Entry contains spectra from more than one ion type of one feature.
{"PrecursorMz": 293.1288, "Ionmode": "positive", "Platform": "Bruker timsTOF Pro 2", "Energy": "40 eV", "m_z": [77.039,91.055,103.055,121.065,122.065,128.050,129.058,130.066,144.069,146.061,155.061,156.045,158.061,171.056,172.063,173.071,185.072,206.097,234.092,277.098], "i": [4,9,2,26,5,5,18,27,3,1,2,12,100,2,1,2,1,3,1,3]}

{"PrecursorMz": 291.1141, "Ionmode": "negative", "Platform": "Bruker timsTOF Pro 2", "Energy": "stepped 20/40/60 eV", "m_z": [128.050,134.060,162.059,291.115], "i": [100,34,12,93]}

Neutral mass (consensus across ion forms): 292.1215 from 293.1288 as [M+H]+; 292.1214 from 291.1141 as [M-H]-
formula	C18H16N2O2
fragments	from the [M-H]- precursor, 134.060 C8H8NO-, 128.050 C9H6N-
smiles	c1(CNC(=O)c2cccc3ncccc23)cccc(OC)c1
